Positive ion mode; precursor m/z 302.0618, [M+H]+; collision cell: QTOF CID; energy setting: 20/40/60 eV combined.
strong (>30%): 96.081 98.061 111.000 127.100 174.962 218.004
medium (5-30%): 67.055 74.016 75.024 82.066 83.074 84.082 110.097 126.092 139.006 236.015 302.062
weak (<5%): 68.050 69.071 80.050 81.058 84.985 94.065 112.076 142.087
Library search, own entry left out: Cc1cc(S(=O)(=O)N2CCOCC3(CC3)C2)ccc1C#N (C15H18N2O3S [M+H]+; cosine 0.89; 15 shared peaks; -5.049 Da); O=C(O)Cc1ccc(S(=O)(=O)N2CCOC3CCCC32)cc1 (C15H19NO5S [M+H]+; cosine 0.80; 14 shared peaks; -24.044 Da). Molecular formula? C13H16ClNO3S. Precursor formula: C13H17ClNO3S+. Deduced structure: O=S(=O)(c1ccc(Cl)cc1)N1CCOC2(CCC2)C1.
